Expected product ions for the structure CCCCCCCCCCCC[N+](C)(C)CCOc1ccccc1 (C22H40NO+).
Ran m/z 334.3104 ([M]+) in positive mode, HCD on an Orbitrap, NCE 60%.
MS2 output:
strong (>30%): 58.065 [C3H8N+] 72.081 [C4H10N+]
medium (5-30%): 41.039 [C3H5+] 44.049 [C2H6N+] 57.070 [C4H9+] 91.054 [C7H7+] 93.070 [C7H9+] 95.049 [C6H7O+] 121.065 [C8H9O+] 166.123 [C10H16NO+]
weak (<5%): 42.034 [C2H4N+] 43.054 [C3H7+] 70.065 [C4H8N+] 71.085 [C5H11+] 103.054 [C8H7+] 164.108 [C10H14NO+] 214.254 [C14H32N+]
